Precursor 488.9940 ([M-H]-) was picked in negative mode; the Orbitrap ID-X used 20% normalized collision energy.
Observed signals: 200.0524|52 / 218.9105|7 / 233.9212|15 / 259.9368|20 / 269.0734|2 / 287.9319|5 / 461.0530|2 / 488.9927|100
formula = C21H19BrN2O3S2
smiles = CC(NS(=O)(=O)c1ccc(Br)cc1)C(=O)Nc1ccccc1Sc1ccccc1
